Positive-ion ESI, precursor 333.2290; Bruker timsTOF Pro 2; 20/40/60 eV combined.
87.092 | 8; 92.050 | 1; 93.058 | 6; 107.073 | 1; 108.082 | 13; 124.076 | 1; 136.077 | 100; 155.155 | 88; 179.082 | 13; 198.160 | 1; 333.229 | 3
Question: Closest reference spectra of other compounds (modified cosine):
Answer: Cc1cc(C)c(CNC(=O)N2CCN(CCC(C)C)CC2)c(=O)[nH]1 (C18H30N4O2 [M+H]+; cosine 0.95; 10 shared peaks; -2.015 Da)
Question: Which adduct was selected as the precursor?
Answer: [M+H]+
Question: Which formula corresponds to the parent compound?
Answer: C18H28N4O2
Question: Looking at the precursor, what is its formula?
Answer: C18H29N4O2+
Question: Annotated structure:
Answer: Cc1cc(C)c(CNC(=O)N2CCN(C3CCCC3)CC2)c(=O)[nH]1
